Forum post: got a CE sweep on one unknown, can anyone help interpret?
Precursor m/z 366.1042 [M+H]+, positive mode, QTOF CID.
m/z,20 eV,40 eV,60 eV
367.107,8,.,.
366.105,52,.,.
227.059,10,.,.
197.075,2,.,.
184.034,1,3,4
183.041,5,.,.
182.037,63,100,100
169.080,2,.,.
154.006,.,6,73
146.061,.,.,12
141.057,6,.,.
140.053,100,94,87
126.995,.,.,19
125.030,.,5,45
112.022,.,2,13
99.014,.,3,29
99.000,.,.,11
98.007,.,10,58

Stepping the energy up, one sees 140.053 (C7H10NS+) lose its lead to 182.037 (C9H9ClNO+).
1. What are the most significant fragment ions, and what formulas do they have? 182.037 C9H9ClNO+; 146.061 C9H8NO+; 140.053 C7H10NS+; 126.995 C6H4ClO+; 125.030 C6H7NS+; 112.022 C5H6NS+
2. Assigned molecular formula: C17H20ClN3O2S
3. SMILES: CCC(C)(NC(=O)CN1CCOc2ccc(Cl)cc21)c1nccs1
